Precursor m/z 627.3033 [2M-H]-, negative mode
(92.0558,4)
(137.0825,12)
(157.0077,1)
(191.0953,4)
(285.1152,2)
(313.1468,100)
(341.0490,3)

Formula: C17H19FN4O. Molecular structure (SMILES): O=C(C1CCC1c1ccc(F)cc1)N1CCC(c2nnc[nH]2)C1. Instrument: Bruker timsTOF Pro 2. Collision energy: 20/40/60 eV combined. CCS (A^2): 247.8.
